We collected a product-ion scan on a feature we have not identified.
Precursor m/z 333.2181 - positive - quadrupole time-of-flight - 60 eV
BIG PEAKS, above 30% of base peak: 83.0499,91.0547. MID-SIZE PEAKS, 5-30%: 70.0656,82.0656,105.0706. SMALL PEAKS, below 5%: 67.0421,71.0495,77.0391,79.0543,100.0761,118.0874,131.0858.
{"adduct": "[M+H]+", "formula": "C19H28N2O3", "smiles": "O=C(NCC1(O)CCOC1)NCC1(Cc2ccccc2)CCCC1", "name": "1-[(1-benzylcyclopentyl)methyl]-3-[(3-hydroxyoxolan-3-yl)methyl]urea"}
